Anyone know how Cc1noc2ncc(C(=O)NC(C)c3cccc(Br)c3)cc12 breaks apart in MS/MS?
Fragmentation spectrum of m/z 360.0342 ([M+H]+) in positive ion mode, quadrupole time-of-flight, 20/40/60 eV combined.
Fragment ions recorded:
Small peaks [up to 5%]: 150.0671 121.0403 108.0454 105.0458 103.0549 82.0296 78.0346 | Mid-size peaks [5 to 30%]: 197.9922 182.9810 178.0619 163.0511 151.0516 136.0400 133.0406 124.0402 106.0293 104.0627 | Big peaks [over 30%]: 360.0348
